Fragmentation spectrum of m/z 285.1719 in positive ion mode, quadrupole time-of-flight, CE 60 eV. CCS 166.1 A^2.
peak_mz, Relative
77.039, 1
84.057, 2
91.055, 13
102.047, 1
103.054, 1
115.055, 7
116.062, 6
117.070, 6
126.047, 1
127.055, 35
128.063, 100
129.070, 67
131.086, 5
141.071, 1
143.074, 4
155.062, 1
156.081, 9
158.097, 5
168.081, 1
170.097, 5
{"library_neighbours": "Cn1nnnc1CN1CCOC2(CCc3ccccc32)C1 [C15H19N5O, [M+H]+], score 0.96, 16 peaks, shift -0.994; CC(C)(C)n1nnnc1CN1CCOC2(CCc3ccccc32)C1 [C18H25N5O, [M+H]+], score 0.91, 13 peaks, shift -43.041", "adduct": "[M+H]+", "formula": "C16H20N4O", "smiles": "Cn1cnnc1CN1CCOC2(CCc3ccccc32)C1"}
